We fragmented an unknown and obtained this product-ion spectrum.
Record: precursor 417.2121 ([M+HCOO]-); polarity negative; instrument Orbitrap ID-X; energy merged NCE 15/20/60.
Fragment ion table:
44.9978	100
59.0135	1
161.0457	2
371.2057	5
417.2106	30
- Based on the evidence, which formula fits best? C19H32O7
- Putative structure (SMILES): CC(=O)C=CC1C(C)CC(OC2OC(CO)C(O)C(O)C2O)CC1(C)C
- What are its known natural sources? Alangium premnifolium
